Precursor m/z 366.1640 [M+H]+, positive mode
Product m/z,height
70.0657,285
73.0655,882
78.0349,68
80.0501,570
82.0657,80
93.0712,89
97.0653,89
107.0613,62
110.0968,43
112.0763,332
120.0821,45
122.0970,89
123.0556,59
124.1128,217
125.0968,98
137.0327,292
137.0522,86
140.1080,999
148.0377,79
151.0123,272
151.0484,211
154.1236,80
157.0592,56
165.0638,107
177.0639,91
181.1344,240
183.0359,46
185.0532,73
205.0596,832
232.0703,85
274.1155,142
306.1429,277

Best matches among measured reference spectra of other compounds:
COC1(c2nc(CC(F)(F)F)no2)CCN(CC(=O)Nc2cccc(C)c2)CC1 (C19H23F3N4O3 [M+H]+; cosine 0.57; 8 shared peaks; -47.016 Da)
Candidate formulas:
C15H22F3N3O4 (+1.3 ppm), C12H24ClN7O4 (-3.0 ppm), C13H27F4N3S2 (-4.2 ppm), C12H23N5O8 (+5.6 ppm), C15H28ClN3O3S (+7.5 ppm); 70 CHNOPSFCl formulas within 10 ppm
State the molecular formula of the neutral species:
C15H22F3N3O4
Precursor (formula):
C15H23F3N3O4+
Main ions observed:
140.1080 C8H14NO+; 137.0327 C4H4F3N2+; 112.0763 C6H10NO+; 73.0655 C4H9O+; 70.0657 C4H8N+
What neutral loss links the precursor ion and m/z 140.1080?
C7H9F3N2O3
SMILES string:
COC(C)(C)C(=O)N1CCC(OC)(c2nc(CC(F)(F)F)no2)CC1
MS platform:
Bruker timsTOF Pro 2
CE:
60 eV
Collision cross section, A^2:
181.6
